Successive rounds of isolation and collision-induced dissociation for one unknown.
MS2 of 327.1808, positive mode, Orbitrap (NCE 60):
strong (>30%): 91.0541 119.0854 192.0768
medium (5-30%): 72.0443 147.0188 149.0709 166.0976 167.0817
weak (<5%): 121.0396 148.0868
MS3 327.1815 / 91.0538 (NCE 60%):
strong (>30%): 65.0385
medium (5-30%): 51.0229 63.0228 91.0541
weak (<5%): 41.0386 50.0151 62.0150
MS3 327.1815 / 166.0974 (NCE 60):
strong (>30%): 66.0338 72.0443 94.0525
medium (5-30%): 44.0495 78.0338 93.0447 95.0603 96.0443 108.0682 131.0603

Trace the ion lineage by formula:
C18H23N4O2+, minus C10H11NO gives C8H12N3O+
Q: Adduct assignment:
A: [M+H]+
Q: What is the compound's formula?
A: C18H22N4O2
Q: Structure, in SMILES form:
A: CN(C)C(=O)c1ccnc(NC(=O)NC(C)(C)c2ccccc2)c1
